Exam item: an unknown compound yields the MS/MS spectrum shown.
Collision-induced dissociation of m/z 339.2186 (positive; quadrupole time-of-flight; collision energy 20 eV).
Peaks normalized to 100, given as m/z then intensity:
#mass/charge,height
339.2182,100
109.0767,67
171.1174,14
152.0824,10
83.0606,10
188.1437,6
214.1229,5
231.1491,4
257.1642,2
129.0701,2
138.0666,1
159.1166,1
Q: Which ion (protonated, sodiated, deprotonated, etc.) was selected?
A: [M+H]+
Q: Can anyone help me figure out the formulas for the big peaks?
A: 171.1174 C13H15+; 152.0824 C7H10N3O+; 109.0767 C6H9N2+
Q: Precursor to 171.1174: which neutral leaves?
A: C7H12N4O
Q: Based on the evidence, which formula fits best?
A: C20H26N4O
Q: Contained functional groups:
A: urea, benzene ring, pyrazole
Q: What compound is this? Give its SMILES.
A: CC(NC(=O)NCC1CC12CCCc1ccccc12)c1cnn(C)c1
